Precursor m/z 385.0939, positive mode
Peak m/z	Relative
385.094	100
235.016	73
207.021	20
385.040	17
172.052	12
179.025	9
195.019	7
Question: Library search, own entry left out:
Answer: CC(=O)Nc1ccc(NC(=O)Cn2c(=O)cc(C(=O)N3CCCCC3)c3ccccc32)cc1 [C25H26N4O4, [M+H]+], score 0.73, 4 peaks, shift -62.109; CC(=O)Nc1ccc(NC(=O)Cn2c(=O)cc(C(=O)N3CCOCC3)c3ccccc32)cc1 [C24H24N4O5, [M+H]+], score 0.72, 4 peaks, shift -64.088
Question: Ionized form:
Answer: [M+H]+
Question: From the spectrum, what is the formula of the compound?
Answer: C20H17ClN2O4
Question: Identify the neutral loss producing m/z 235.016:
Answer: C8H10N2O
Question: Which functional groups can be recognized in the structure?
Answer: amide, methoxy, benzene ring, aryl chloride
Question: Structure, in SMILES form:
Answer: COc1cc(Cl)cc2c1OC=CC(C(=O)Nc1ccc(NC(C)=O)cc1)=C2
Question: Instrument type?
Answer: Orbitrap ID-X
Question: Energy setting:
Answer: merged NCE 20/45/60
